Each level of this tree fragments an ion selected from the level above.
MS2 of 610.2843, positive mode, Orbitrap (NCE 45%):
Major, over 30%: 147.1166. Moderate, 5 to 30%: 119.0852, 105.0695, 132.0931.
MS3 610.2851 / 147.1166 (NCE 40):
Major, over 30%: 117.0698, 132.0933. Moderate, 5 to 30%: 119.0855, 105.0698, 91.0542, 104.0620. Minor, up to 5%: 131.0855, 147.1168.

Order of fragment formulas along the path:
C35H40N5O3S+, minus C24H25N5O3S gives C11H15+
Adduct	[M+H]+
Formula	C35H39N5O3S
Smiles	C(CCc1ccc(-c2ccc(NS(=O)(=O)c3ccccc3)cn2)cc1)c1nn(Cc2ccc(C(C)(C)C)cc2)c(=O)n1CC
